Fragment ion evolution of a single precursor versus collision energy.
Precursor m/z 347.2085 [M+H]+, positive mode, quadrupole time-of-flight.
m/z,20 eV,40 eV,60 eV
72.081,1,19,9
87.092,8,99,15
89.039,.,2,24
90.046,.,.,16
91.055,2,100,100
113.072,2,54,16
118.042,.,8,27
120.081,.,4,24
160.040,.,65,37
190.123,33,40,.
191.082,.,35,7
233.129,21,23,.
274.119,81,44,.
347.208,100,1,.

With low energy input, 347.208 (C18H27N4O3+) is the prominent product ion; with high energy input, 91.055 (C7H7+) is.
fragments: 274.119 C14H16N3O3+, 233.129 C13H17N2O2+, 191.082 C10H11N2O2+, 190.123 C12H16NO+, 160.040 C9H6NO2+, 120.081 C8H10N+, 118.042 C6H4N3+, 113.072 C5H9N2O+
formula: C18H26N4O3
smiles: CC(C)N(C)C(=O)c1ccc(CNC(=O)N2CCNC(=O)C2C)cc1
